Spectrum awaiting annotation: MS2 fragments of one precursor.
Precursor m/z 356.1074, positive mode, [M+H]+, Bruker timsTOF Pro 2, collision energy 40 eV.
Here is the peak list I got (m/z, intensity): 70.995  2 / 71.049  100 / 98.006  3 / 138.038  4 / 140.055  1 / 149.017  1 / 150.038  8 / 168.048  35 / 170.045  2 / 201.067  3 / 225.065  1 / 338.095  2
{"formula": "C18H17N3O3S", "groups": "benzene ring; thiazole; pyrimidine", "smiles": "n1cccnc1Oc1cccc(OCc2csc(C3CCCO3)n2)c1", "name": "2-(3-{[2-(oxolan-2-yl)-1,3-thiazol-4-yl]methoxy}phenoxy)pyrimidine"}
